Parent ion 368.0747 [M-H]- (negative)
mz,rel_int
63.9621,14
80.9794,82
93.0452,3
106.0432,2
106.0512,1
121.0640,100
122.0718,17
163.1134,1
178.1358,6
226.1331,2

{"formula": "C15H19N3O4S2", "smiles": "CC(C)Cn1ncc(NS(=O)(=O)c2cc(C(=O)O)cs2)c1C1CC1", "instrument": "Bruker timsTOF Pro 2", "collision_energy": "60 eV", "ccs": "188.0"}
